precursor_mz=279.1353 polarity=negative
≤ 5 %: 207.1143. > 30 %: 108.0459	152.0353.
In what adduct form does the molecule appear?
[M-H]-
Possible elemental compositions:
C14H20N2O4 (+1.0 ppm), C15H21FN2S (+5.8 ppm), C14H23ClF2O (+7.2 ppm); 18 CHNOPSFCl formulas within 10 ppm
Assigned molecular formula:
C14H20N2O4
SMILES:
Cc1ccc(C(=O)OC(C)C(=O)NC(C)(C)C)c(=O)[nH]1
Instrument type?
Bruker timsTOF Pro 2
Collision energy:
40 eV
Collision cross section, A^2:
168.4
